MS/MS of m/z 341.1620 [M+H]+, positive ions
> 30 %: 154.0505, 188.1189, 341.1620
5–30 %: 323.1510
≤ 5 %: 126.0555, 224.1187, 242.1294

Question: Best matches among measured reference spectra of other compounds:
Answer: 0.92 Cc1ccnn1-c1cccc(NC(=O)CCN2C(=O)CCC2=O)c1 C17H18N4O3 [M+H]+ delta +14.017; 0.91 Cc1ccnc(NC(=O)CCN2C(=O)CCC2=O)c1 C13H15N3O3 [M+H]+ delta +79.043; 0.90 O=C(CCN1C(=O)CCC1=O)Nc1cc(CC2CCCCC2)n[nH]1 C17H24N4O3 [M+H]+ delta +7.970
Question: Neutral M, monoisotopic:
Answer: 340.1535
Question: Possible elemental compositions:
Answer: C12H22F2N4O5 (-3.2 ppm), C18H20N4O3 (+3.5 ppm), C11H17FN10O2 (+8.0 ppm), C12H25FN4O4S (-9.8 ppm); 49 CHNOPSFCl formulas within 10 ppm
Question: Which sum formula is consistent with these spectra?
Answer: C18H20N4O3
Question: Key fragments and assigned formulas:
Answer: 323.1510 C18H19N4O2+; 188.1189 C11H14N3+; 154.0505 C7H8NO3+
Question: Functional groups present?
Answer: amide, imide, benzene ring, pyrazole
Question: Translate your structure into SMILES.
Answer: Cc1cc(C)cc(-c2cc(NC(=O)CCN3C(=O)CCC3=O)[nH]n2)c1
Question: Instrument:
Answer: Bruker timsTOF Pro 2
Question: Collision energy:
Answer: 20 eV
Question: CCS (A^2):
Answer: 190.0
